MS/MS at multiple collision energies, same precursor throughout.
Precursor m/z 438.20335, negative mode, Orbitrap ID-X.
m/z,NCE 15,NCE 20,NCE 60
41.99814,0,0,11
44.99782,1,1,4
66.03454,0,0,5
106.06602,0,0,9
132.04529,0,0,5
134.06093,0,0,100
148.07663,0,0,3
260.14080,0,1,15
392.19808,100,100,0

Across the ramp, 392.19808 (C23H26N3O3-) is the base peak at the low end and 134.06093 (C8H8NO-) at the high end.
Adduct: [M+HCOO]-
Formula: C23H27N3O3
Smiles: O=C(NC1CCN(C(=O)CCc2ccccc2)CC1)c1cc(C2CC2)[nH]c(=O)c1
